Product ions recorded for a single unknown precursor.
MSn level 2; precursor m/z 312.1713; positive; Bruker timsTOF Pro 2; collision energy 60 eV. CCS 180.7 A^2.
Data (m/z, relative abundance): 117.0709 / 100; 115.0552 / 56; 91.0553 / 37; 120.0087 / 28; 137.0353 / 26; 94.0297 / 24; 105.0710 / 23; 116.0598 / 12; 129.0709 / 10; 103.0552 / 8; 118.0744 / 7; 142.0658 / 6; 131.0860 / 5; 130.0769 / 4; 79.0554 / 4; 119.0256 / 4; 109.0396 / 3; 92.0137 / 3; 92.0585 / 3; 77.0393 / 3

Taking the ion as [M+H]+, the neutral mass is 312.1713 - 1.0073 = 311.1640 Da.
How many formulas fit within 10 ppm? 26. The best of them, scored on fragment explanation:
C15H22FN3O3 -1.6 ppm, 97%
C18H21N3O2 +2.1 ppm, 99%
C11H18FN9O +7.0 ppm, 96%
C15H25N3O2S -8.8 ppm, 99%
Candidate C18H21N3O2 preferred (+2.1 ppm, RDBE 10); candidates such as C15H25N3O2S achieve the same coverage only with more heteroatom kinds.
Identify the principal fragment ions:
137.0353 C6H5N2O2+, loss of C12H17N
120.0087 C6H2NO2+, loss of C12H20N2
117.0709 C9H9+, loss of C9H13N3O2
115.0552 C9H7+, loss of C9H15N3O2
105.0710 C8H9+, loss of C10H13N3O2
94.0297 C5H4NO+, loss of C13H18N2O
91.0553 C7H7+, loss of C11H15N3O2; benzyl/tropylium
Substructures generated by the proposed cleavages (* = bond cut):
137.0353 *C(=O)c1cc(C(N)=O)c[nH]1
120.0087 *C(=O)c1c[nH]c(C(*)=O)c1
105.0710 *CCc1ccccc1*
91.0553 *Cc1ccccc1*
The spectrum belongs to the C18H21N3O2 compound CCCC1c2ccccc2CCN1C(=O)c1cc(C(N)=O)c[nH]1.
